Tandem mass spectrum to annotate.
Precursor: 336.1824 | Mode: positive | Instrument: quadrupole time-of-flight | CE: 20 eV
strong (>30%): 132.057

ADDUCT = [M+H]+
NEUTRAL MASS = 335.1746
PRECURSOR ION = C19H22N5O+
FRAGMENTS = 132.057 C7H6N3+
FORMULA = C19H21N5O
RDBE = 12
GROUPS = amide; tertiary amine; benzene ring; piperazine; imidazole
SMILES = n1ccn2c(CN3CCN(C(=O)c4ccc(C)cc4)CC3)cnc2c1
NAME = 1-({imidazo[1,2-a]pyrazin-3-yl}methyl)-4-(4-methylbenzoyl)piperazine
